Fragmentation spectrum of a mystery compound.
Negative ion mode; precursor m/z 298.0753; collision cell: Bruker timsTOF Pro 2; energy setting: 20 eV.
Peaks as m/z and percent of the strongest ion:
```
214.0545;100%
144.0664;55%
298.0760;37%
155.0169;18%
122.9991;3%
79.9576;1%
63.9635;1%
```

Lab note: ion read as [M-H]-, so M = 298.0753 + 1.0073 = 299.0826 Da.
Got 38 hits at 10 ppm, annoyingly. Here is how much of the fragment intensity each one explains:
C13H17NO5S -0.6 ppm, 100%
C8H18ClN5O3S +2.3 ppm, 100%
C10H18FNO6S -4.4 ppm, 100%
C11H16F3NO3S +7.6 ppm, 100%
C9H13N7O3S +8.4 ppm, 100%
The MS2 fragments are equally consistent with C13H17NO5S and with C9H13N7O3S; C13H17NO5S is the formula (-0.6 ppm, RDBE 6).
Interpretation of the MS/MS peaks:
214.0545 C9H12NO3S-, loss of C4H4O2
155.0169 C7H7O2S-, loss of C6H9NO3
144.0664 C6H10NO3-, loss of C7H6O2S
122.9991 C2H5NO3S-, loss of C11H11O2
Give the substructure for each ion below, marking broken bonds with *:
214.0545 *OCCN(*)S(=O)(=O)Cc1ccccc1
155.0169 *S(=O)(=O)Cc1ccccc1
144.0664 *N1CCOC(CC(=O)O)C1
Conclusion: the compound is O=C(O)CC1CN(S(=O)(=O)Cc2ccccc2)CCO1, formula C13H17NO5S.
Exact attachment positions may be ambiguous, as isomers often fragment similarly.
